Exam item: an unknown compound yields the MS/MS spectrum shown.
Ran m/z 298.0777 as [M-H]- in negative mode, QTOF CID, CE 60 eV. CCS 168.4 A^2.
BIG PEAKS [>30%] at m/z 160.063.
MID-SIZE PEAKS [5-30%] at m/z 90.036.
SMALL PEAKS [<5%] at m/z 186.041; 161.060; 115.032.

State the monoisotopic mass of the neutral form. 299.0841
Q: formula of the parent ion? C14H12N5OS-
Annotate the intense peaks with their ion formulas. 160.063 C7H6N5-
Which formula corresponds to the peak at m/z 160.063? C7H6N5-
Product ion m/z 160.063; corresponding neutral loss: C7H6OS
Which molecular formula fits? C14H13N5OS
Rings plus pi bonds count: 11
List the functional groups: amide, pyridine, thiophene
Which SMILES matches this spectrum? O=C(CCc1ccsc1)Nc1nnc(-c2ccccn2)[nH]1
